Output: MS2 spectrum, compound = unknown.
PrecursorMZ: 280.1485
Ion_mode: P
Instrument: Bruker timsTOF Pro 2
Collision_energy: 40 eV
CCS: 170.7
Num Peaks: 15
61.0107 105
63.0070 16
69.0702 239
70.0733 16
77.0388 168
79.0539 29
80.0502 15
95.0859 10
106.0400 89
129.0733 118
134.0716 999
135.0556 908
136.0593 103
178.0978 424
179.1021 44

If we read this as [M+H]+, the neutral should be 280.1485 - 1.0073 = 279.1412 Da.
Q: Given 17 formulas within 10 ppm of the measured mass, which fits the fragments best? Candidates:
C14H21N3OS +2.5 ppm, 95%
C12H26NO2PS -3.5 ppm, 91%
C16H22ClNO +8.0 ppm, 88%
C14H21N3OS is favoured by the fragmentation data (+2.5 ppm; RDBE 6).
Working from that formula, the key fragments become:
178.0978 C9H12N3O+, loss of C5H10S
135.0556 C7H7N2O+, loss of C7H15NS
134.0716 C7H8N3+, loss of C7H14OS
129.0733 C7H13S+, loss of C7H9N3O
106.0400 C5H4N3+, loss of C9H18OS
69.0702 C5H9+, loss of C9H13N3OS
61.0107 C2H5S+, loss of C12H17N3O
Parts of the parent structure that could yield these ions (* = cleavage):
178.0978 *CCNC(=O)c1cc(C2CC2)[nH]n1
135.0556 *C(=O)c1cc(C2CC2)[nH]n1
129.0733 *CCSC1CCCC1
69.0702 *C1CCCC1
Hit: N-[2-(cyclopentylsulfanyl)ethyl]-5-cyclopropyl-1H-pyrazole-3-carboxamide, C14H21N3OS, O=C(NCCSC1CCCC1)c1cc(C2CC2)[nH]n1
